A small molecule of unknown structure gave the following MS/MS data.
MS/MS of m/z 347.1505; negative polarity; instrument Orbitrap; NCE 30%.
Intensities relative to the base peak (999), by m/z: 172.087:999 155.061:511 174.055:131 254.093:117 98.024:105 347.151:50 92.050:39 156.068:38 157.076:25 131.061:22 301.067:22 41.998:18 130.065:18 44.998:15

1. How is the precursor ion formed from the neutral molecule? [M-H]-
2. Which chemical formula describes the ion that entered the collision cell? C20H19N4O2-
3. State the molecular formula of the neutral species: C20H20N4O2
4. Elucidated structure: Cc1[nH]c2ccccc2c1C=NNC(=O)CCC(=O)Nc1ccccc1
